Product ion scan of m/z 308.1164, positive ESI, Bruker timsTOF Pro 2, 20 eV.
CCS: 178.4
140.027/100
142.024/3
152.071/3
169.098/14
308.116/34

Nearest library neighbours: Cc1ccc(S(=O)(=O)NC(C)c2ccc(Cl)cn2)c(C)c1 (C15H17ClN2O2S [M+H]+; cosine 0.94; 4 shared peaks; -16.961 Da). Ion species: [M+H]+. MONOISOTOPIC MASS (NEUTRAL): 307.1088. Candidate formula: C15H18ClN3O2. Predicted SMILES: CC(NC(=O)c1cc(C(C)(C)C)on1)c1ccc(Cl)cn1.
